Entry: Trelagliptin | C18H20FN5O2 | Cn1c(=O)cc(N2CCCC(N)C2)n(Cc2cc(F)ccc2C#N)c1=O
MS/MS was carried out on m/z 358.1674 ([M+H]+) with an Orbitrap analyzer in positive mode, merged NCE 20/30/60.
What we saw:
152.050 (100%)
358.167 (69%) <C18H21FN5O2+>
341.141 (56%) <C18H18FN4O2+>
134.040 (37%) <C8H5FN+>
207.100 (28%) <C10H13N3O2+>
84.081 (28%) <C5H10N+>
284.120 (21%) <C16H15FN3O+>
82.065 (12%) <C5H8N+>
151.087 (11%)
107.029 (10%) <C7H4F+>
206.092 (9%) <C10H12N3O2+>
194.092 (9%) <C9H12N3O2+>
56.049 (7%) <C3H6N+>
287.094 (7%) <C14H12FN4O2+>
70.065 (7%) <C4H8N+>
67.054 (7%) <C5H7+>
